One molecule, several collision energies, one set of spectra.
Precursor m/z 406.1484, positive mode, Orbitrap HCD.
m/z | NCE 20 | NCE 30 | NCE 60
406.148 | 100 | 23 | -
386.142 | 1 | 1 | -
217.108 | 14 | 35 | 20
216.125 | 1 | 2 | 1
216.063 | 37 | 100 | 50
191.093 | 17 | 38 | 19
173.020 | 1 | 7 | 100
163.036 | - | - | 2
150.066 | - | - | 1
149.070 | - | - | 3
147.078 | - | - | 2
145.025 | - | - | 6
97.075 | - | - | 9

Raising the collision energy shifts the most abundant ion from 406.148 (C19H19F3N5O2+) to 173.020 (C8H4F3O+).
1. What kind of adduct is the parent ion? [M+H]+
2. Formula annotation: C19H18F3N5O2
3. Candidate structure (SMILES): Cc1cc(C)n(-c2ccc(=O)n(CCNC(=O)c3cccc(C(F)(F)F)c3)n2)n1
